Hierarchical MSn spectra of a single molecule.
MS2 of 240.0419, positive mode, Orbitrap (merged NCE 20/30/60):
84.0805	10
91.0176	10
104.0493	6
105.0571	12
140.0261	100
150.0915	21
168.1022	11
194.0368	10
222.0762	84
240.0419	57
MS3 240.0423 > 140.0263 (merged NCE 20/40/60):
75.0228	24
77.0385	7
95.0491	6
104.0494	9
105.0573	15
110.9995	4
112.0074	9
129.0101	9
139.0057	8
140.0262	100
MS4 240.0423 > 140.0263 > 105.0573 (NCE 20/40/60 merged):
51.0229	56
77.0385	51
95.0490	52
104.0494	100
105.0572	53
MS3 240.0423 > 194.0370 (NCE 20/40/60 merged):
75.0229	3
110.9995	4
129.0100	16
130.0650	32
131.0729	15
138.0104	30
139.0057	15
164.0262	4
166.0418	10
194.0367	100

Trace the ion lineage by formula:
C11H11ClNO3+ -(C4H4O3)-> C7H7ClN+ -(Cl)-> C7H7N+
C11H11ClNO3+ -(CH2O2)-> C10H9ClNO+
Adduct: [M+H]+
Formula: C11H10ClNO3
Smiles: O=C(O)C1CC(=O)N(c2cccc(Cl)c2)C1
